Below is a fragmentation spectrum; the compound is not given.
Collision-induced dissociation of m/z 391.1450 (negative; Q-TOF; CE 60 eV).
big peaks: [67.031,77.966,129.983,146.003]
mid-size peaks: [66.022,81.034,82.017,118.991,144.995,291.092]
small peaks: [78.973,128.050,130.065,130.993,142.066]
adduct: [M-H]-
formula: C18H24N4O4S
smiles: c1cc(CNC(=O)OC(C)(C)C)cc2c1C(NS(=O)(=O)c1cn[nH]c1)CC2
